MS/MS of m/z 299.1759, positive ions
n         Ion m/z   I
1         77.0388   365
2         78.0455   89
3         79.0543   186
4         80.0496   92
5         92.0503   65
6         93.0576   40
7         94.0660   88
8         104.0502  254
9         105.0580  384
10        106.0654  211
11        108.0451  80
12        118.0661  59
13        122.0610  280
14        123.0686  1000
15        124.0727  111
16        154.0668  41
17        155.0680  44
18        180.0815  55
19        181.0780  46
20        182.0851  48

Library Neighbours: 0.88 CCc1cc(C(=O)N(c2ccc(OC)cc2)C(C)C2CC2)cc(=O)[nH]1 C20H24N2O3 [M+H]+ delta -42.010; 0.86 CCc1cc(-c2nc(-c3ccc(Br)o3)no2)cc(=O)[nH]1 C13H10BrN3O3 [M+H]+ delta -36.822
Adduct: [M+H]+
Formula: C18H22N2O2
Fragments: 123.0686 C7H9NO+; 122.0610 C7H8NO+; 105.0580 C7H7N+; 104.0502 C7H6N+; 77.0388 C6H5+
Groups: amide, benzene ring, pyridine
Smiles: CCCCN(C(=O)c1cc(CC)[nH]c(=O)c1)c1ccccc1
Instrument: Bruker timsTOF Pro 2
Collision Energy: 60 eV
Ccs: 176.9
